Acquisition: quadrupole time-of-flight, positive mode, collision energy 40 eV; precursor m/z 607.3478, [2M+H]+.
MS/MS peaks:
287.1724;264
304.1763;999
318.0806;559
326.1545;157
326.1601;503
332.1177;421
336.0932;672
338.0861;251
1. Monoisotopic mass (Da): 303.1695
2. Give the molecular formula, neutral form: C15H21N5O2
3. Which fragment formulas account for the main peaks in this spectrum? 304.1763 C15H22N5O2+
